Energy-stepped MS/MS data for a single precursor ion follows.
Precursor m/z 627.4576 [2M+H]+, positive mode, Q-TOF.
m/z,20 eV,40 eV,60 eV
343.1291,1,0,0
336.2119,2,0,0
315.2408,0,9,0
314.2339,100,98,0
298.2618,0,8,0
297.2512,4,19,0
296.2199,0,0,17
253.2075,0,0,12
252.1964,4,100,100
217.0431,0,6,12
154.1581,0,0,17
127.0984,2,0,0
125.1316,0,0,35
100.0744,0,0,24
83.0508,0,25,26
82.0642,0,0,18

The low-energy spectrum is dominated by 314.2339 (C17H32NO4+), the high-energy spectrum by 252.1964 (C15H26NO2+).
Determine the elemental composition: C17H31NO4. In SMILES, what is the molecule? CC1CC(C(=O)NCC2(OCCO)CCOC2)CC(C)(C)C1.
